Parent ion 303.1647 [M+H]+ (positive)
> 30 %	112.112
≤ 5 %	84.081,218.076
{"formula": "C16H22N4S", "precursor_ion": "C16H23N4S+", "smiles": "Cc1ccccc1-n1cnnc1SCCN1CCCCC1", "instrument": "Bruker timsTOF Pro 2", "collision_energy": "40 eV", "ccs": "169.0"}
